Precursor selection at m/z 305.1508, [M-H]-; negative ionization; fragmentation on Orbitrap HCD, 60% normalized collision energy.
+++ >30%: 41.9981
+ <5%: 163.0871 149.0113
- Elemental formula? C16H22N2O4
- Assigned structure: CC(C)c1ccc(C(=O)NC2(CC(=O)O)CCOCC2)nc1
